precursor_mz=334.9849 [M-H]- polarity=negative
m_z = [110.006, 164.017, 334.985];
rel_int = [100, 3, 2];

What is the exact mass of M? 335.9932. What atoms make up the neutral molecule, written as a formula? C14H13BrN2OS. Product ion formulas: 110.006 C5H4NS-. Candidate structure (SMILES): O=C(CCSc1ccccn1)Nc1ccc(Br)cc1. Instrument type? Orbitrap ID-X. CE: NCE 20.
